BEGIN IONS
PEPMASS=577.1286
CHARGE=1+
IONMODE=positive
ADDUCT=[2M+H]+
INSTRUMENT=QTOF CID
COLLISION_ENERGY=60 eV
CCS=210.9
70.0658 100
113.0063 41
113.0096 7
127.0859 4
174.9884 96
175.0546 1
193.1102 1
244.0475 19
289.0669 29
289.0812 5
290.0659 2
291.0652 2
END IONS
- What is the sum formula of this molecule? C11H16N2O3S2
- Which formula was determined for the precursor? C22H33N4O6S4+
- What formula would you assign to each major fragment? 289.0669 C11H17N2O3S2+, 174.9884 C6H7O2S2+, 70.0658 C4H8N+
- Can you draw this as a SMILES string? CS(=O)(=O)c1ccc(CNC(=O)C2CCCN2)s1
